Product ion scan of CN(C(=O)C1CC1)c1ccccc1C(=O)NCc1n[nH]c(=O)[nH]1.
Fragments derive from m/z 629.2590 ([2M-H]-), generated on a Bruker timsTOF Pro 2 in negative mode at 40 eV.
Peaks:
abundant	314.126
less abundant	181.067	181.079
low abundance	247.099
Collision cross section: 240.6
